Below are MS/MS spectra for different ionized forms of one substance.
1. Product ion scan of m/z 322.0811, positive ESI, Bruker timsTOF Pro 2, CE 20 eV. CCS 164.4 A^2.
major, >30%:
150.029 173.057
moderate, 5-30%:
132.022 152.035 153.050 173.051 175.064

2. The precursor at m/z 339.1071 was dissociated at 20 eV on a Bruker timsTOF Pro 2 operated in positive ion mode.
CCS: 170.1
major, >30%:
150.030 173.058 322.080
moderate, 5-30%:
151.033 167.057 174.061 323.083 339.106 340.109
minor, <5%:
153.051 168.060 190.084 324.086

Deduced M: 338.1004 from 322.0811 as [M+H-NH3]+, 338.0998 from 339.1071 as [M+H]+.
1. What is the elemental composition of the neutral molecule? C15H13F3N4O2
2. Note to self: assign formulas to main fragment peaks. from the [M+H]+ precursor, 322.080 C15H11F3N3O2+, 173.058 C9H8F3+, 167.057 C6H7N4O2+, 153.051 C9H7F2+, 150.030 C6H4N3O2+
3. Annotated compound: N2-{1-[2-(trifluoromethyl)phenyl]ethyl}pyrazine-2,3-dicarboxamide
4. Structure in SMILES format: CC(NC(=O)c1nccnc1C(N)=O)c1ccccc1C(F)(F)F
